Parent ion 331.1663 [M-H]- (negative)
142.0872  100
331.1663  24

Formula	C18H24N2O4
Precursor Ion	C18H23N2O4-
Smiles	O=C(O)CC1CCCN(C(=O)NCc2cccc3c2CCOC3)C1
Instrument	Bruker timsTOF Pro 2
Collision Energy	20 eV
Ccs	189.8
